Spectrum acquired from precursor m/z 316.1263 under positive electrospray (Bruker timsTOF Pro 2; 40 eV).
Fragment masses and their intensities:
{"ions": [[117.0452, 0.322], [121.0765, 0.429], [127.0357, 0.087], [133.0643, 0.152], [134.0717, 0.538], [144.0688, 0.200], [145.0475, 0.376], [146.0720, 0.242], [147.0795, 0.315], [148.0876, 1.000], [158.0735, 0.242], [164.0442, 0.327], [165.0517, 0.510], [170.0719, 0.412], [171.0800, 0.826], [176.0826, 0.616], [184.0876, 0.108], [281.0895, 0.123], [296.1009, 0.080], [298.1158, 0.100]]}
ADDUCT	[M+H]+
FORMULA	C17H15F2N3O
FRAGMENTS	176.0826 C9H10N3O+, 165.0517 C10H7F2+, 164.0442 C10H6F2+, 134.0717 C7H8N3+, 121.0765 C7H9N2+
SMILES	Cc1ccnc(N2CC(O)CC2c2ccc(F)c(F)c2)c1C#N
